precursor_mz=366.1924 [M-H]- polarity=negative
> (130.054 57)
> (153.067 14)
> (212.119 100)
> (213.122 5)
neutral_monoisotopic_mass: 367.2008
Formula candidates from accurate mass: C19H29NO6 (+0.5 ppm), C20H25N5O2 (-3.1 ppm), C13H30N5O5P (+3.3 ppm), C17H26FN5O3 (-6.2 ppm); 33 CHNOPSFCl formulas within 10 ppm
Which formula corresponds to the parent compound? C20H25N5O2
Proposed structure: c1cc2cn[nH]c2cc1CN1CCCCC1c1nnc(C2CCOCC2)o1
State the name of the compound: 6-({2-[5-(oxan-4-yl)-1,3,4-oxadiazol-2-yl]piperidin-1-yl}methyl)-1H-indazole
Which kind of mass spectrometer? Bruker timsTOF Pro 2
Collision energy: 40 eV
Collision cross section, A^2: 199.9
